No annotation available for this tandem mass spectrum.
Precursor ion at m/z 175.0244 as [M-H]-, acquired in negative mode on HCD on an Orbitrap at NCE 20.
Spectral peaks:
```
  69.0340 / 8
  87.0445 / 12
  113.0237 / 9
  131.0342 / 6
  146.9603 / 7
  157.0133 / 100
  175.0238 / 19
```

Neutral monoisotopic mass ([M-H]-): 175.0244 + 1.0073 = 176.0317 Da
Candidates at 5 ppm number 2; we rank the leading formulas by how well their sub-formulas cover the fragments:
C6H8O6 -2.3 ppm, 95%
C5H3F3N4 +4.0 ppm, 0%
Alternative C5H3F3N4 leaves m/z 157.0133 unexplained; C6H8O6 annotates it as C6H5O5-.
C6H8O6 is favoured by the fragmentation data (-2.3 ppm; RDBE 3).
How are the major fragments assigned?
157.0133 C6H5O5-, loss of water (H2O)
131.0342 C5H7O4-, loss of carbon dioxide (CO2)
113.0237 C5H5O3-, loss of CH2O3
87.0445 C4H7O2-, loss of C2O4
69.0340 C4H5O-, loss of C2H2O5
Which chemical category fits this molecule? Organic acids and derivatives / Carboxylic acids and derivatives
These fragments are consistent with Tricarballylic acid, C6H8O6 (O=C(O)CC(CC(=O)O)C(=O)O).
